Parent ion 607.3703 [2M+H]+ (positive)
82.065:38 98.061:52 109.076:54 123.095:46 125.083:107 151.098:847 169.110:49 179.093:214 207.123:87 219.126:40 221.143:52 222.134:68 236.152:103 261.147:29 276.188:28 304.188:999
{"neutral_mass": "303.1808", "formula": "C14H21N7O", "fragments": "304.188 C14H22N7O+; 207.123 C10H15N4O+; 179.093 C8H11N4O+; 151.098 C7H11N4+; 125.083 C5H9N4+", "smiles": "Cc1cnn(CCNC(=O)C2Cn3c(C)nnc3CN2C)c1", "instrument": "Bruker timsTOF Pro 2", "collision_energy": "60 eV", "ccs": "236.8"}
